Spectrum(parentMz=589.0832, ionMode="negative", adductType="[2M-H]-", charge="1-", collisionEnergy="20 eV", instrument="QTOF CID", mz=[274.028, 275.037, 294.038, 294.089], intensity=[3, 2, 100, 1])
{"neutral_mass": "295.0456", "formula": "C14H8F3NO3"}
